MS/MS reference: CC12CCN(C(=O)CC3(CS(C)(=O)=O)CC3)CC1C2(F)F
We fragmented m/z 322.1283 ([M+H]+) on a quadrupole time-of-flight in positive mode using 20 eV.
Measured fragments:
Big peaks [>30%]: 147.0479 [C6H11O2S+]; 175.0429 [C7H11O3S+]; 242.1359 [C13H18F2NO+]; 322.1291 [C14H22F2NO3S+]. Mid-size peaks [5-30%]: 108.0814; 148.0938 [C7H12F2N+]; 154.0670; 204.0697 [C8H14NO3S+].
